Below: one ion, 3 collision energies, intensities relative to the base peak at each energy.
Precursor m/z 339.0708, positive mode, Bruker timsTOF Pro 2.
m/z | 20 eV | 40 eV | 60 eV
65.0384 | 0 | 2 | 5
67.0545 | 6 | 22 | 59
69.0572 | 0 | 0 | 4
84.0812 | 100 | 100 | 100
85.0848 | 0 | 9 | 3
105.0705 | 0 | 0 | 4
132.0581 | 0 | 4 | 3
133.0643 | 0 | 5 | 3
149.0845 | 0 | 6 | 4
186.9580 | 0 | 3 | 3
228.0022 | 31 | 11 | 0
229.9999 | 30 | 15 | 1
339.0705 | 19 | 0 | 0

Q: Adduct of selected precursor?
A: [M+H]+
Q: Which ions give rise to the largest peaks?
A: 228.0022 C9H11BrNO+; 84.0812 C5H10N+; 67.0545 C5H7+
Q: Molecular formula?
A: C15H19BrN2O2
Q: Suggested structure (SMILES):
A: NC(C(=O)N1CCOc2ccc(Br)cc2C1)C1CCC1
